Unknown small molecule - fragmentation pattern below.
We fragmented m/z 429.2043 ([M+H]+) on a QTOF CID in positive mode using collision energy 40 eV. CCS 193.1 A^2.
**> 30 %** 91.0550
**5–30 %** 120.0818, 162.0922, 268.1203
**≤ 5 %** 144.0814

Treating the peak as [M+H]+ leaves a neutral of 429.2043 - 1.0073 = 428.1970 Da.
The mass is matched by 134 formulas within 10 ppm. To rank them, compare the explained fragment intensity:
C17H30F2N2O8 0.0 ppm, 100%
C19H27F3N6S +0.1 ppm, 100%
C18H30Cl2N8 -0.1 ppm, 100%
C21H25FN6O3 -0.5 ppm, 100%
C24H24N6O2 +2.2 ppm, 100%
Same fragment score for C24H24N6O2 and C18H30Cl2N8; reported formula C24H24N6O2 (error +2.2 ppm, RDBE 16).
How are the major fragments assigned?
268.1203 C14H14N5O+, loss of C10H11NO
162.0922 C10H12NO+, loss of C14H13N5O
120.0818 C8H10N+, loss of C16H15N5O2
91.0550 C7H7+, loss of C17H18N6O2; benzyl/tropylium
These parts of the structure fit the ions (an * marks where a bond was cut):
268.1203 *N(Cc1ccccc1)C(=O)c1nc2nccc(C)n2n1
162.0922 *C(C)c1cccc(NC(C)=O)c1
120.0818 *Nc1cccc(C(*)C)c1
91.0550 *Cc1ccccc1
The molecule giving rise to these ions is CC(=O)Nc1cccc(C(C)N(Cc2ccccc2)C(=O)c2nc3nccc(C)n3n2)c1 (C24H24N6O2).
